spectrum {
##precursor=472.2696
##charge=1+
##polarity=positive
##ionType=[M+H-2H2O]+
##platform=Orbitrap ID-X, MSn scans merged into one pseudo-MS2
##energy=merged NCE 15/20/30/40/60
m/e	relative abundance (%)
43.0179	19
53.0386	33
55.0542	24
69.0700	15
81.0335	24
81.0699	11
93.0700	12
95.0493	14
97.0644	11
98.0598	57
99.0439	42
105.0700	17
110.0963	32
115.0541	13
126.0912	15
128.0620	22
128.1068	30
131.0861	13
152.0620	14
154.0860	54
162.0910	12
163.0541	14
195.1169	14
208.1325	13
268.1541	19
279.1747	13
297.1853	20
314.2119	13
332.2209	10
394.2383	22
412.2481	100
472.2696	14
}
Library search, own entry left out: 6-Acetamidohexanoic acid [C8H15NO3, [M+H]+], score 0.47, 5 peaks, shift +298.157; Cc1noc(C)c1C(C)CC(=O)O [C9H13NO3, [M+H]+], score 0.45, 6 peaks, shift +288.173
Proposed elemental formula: C27H41NO8
Structural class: Lipids and lipid-like molecules > Fatty Acyls
Translate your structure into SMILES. CC(=O)OC(C)C=CC(=O)NC1CC(C)C(CC=C(C)C=CC2OC(C)(O)CC3(CO3)C2O)OC1C
Occurs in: Burkholderia thailandensis
